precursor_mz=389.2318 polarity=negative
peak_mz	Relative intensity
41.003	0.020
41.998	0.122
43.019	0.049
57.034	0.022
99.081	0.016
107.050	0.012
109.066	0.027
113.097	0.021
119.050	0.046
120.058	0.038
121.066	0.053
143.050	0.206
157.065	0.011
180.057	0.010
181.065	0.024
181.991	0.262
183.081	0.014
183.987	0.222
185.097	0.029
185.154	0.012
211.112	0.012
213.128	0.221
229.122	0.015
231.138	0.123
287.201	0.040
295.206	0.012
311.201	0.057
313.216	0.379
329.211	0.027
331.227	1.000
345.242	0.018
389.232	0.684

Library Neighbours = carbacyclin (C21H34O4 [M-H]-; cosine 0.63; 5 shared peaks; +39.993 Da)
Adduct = [M-H]-
Formula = C23H34O5
Fragments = 331.227 C21H31O3-; 313.216 C21H29O2-; 311.201 C21H27O2-; 231.138 C15H19O2-; 213.128 C15H17O-; 143.050 C10H7O-; 121.066 C8H9O-; 43.019 C2H3O-
Class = Benzene and substituted derivatives / Phenoxyacetic acid derivatives
Groups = carboxylic acid, alcohol, benzene ring
Smiles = CCCCCC(O)CCC1C(O)CC2Cc3c(cccc3OCC(=O)O)CC21
Name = Treprostinil
Instrument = Orbitrap ID-X, MSn scans merged into one pseudo-MS2
Collision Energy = NCE 20/40/45/60 merged
